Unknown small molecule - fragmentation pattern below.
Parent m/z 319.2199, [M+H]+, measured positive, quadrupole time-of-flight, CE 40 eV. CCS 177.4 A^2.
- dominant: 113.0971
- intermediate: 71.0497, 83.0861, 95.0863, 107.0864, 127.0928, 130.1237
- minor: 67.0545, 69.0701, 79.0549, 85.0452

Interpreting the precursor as [M+H]+ gives M = 319.2199 - 1.0073, i.e. 318.2126 Da.
Mass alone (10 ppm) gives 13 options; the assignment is C16H28F2N2O2, error +2.3 ppm, RDBE 3.
Which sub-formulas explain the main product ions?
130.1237 C7H16NO+, loss of C9H13F2NO
127.0928 C8H12F+, loss of C8H17FN2O2
113.0971 C7H13O+, loss of C9H16F2N2O
95.0863 C7H11+, loss of C9H18F2N2O2
83.0861 C6H11+, loss of C10H18F2N2O2
Each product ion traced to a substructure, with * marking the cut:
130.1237 *NCC1CCOCC1C
113.0971 *CC1CCOCC1C
Taken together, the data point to CC1COCCC1CNC(=O)NC(C)C1CCC(F)(F)CC1 (C16H28F2N2O2).
